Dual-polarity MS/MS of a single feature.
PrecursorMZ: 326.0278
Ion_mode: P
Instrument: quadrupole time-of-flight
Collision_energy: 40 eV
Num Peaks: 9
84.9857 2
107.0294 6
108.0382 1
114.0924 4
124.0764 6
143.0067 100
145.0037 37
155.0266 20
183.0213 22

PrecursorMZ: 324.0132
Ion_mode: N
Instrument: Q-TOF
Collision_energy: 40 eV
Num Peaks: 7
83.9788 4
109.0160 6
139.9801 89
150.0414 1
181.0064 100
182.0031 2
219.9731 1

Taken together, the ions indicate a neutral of 325.0205 from 326.0278 as [M+H]+; 325.0205 from 324.0132 as [M-H]-.
- Which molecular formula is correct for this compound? C12H9ClFN5OS
- What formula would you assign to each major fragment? from the [M+H]+ precursor, 183.0213 C5H5N5OS+, 107.0294 C7H4F+
- Deduced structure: Cc1nn2c(SCc3cc(Cl)ccc3F)nnc2nc1O
